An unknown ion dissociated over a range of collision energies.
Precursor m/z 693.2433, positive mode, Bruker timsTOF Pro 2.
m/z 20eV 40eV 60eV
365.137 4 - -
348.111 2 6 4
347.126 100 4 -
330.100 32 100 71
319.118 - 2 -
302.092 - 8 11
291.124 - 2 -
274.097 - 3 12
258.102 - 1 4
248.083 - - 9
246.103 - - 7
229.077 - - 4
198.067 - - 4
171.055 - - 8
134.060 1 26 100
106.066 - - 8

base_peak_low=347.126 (C18H15N6O2+); base_peak_high=134.060 (C8H8NO+)
Precursor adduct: [2M+H]+. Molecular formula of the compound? C18H14N6O2. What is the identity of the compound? 3-({4-oxo-7-phenyl-3H,4H,7H-pyrazolo[3,4-d][1,2,3]triazin-3-yl}methyl)benzamide. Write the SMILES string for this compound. NC(=O)c1cccc(Cn2nnc3c(cnn3-c3ccccc3)c2=O)c1.
